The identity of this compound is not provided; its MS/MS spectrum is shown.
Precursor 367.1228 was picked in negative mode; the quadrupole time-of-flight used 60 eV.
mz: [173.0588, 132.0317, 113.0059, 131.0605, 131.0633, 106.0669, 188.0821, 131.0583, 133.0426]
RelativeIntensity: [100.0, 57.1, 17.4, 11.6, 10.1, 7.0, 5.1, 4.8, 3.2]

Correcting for [M-H]-, the parent compound comes out at 367.1228 + 1.0073 = 368.1301 Da.
Elemental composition C19H20N4O2S (-1.7 ppm, RDBE 12), picked from 103 formulas within 10 ppm.
Fragment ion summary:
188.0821 C10H10N3O-, loss of C9H9NOS
106.0669 C7H8N-, loss of C12H11N3O2S
Output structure COc1ccc(-n2c(C)nnc2SCC(=O)Nc2ccc(C)cc2)cc1, formula C19H20N4O2S.
